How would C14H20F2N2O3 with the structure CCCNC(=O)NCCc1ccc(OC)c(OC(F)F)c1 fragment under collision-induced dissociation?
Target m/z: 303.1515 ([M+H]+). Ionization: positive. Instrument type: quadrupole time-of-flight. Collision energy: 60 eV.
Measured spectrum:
LARGE, > 30 % at m/z 77.039,91.055.
MEDIUM, 5–30 % at m/z 79.054,90.047,103.055,105.070,106.065,118.042,118.065,119.049,136.052,151.076.
CCS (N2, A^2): 163.6
